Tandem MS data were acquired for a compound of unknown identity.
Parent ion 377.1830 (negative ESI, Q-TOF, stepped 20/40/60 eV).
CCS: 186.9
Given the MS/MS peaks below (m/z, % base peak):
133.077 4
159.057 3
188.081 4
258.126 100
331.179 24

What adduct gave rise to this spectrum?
[M+HCOO]-
Formula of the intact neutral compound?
C17H24N4O3
What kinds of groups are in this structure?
amide; alcohol; piperidine; pyrimidine
Structural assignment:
CNC(=O)CC1(O)CCCN(C(=O)c2cnc(C)nc2C2CC2)C1
Which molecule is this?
2-[1-(4-cyclopropyl-2-methylpyrimidine-5-carbonyl)-3-hydroxypiperidin-3-yl]-N-methylacetamide
